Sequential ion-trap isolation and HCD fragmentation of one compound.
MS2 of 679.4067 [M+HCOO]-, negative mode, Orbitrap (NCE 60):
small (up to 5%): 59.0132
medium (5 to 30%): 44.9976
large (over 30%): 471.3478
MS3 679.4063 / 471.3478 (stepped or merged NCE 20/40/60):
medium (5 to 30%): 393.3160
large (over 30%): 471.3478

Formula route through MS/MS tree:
C37H59O11-, minus C7H12O7 gives C30H47O4-
1. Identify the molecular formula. C36H58O9
2. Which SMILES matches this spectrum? CC1(C)CCC2(C(=O)OC3OC(CO)C(O)C(O)C3O)CCC3(C)C(=CCC4C5(C)CCC(O)C(C)(CO)C5CCC43C)C2C1
